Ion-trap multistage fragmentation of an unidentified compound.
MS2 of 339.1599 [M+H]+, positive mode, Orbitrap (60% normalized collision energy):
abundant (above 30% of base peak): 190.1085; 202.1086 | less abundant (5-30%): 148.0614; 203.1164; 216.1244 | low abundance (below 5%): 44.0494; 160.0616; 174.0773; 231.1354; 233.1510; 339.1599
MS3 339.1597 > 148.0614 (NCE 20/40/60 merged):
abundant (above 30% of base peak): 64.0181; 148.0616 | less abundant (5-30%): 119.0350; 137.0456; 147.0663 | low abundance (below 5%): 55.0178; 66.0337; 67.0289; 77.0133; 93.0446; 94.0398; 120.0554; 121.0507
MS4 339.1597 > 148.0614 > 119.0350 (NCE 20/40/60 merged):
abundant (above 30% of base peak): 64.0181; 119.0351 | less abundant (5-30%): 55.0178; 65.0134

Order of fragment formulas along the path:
C14H23N6O2S+ -(C8H17NO2S)-> C6H6N5+ -(CH3N)-> C5H3N4+
Molecular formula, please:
C14H22N6O2S
What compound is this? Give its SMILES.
C(CC)S(=O)(=O)NCCn1ncc2c(N3CCCC3)ncnc21
